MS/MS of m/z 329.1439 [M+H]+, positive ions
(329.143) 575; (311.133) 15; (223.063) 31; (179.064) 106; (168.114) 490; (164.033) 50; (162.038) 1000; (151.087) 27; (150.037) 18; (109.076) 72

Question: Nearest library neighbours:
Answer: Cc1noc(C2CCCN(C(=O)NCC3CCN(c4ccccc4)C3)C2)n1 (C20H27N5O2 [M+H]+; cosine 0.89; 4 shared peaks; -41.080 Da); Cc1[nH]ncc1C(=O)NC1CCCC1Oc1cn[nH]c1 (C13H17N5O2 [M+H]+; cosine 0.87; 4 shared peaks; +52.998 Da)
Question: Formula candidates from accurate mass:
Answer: C14H27ClFO3P (-1.3 ppm), C18H26Cl2O (+1.7 ppm), C17H20N4OS (+2.6 ppm), C11H23Cl2FN6 (+6.4 ppm); 50 CHNOPSFCl formulas within 10 ppm
Question: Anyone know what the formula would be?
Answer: C17H20N4OS
Question: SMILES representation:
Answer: Cc1nn(C)cc1CCC(=O)NCCc1nc2ccccc2s1
Question: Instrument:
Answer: Bruker timsTOF Pro 2
Question: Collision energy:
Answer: 20 eV
Question: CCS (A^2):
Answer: 172.3
